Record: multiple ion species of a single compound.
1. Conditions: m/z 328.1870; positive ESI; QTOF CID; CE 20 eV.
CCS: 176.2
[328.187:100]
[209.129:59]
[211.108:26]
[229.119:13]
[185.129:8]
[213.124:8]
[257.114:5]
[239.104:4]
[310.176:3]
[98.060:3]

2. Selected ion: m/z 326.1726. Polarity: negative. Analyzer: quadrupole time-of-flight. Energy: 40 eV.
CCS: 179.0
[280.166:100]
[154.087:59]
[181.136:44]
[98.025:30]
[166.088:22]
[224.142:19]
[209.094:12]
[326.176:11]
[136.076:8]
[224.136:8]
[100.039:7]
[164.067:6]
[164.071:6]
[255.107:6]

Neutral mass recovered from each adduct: 327.1797 from 328.1870 as [M+H]+, 327.1799 from 326.1726 as [M-H]-.
Formula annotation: C15H25N3O5
Write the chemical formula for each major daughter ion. from the [M+H]+ precursor, 229.119 C10H17N2O4+; 213.124 C10H17N2O3+; 211.108 C10H15N2O3+; 209.129 C11H17N2O2+; 185.129 C9H17N2O2+
SMILES: CC(O)(CNC(=O)C1CCCN(C(=O)N2CCCC2)C1)C(=O)O
